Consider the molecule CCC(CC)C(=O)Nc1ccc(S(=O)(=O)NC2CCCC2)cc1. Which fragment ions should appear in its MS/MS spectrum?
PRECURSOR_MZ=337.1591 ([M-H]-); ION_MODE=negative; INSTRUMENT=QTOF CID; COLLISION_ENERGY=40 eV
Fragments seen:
```
{92.0498, 3}
{118.0295, 11}
{134.0243, 4}
{181.9910, 4}
{189.1159, 100}
{205.1107, 6}
{239.0855, 4}
{337.1584, 27}
```
Ion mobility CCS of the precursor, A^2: 199.3
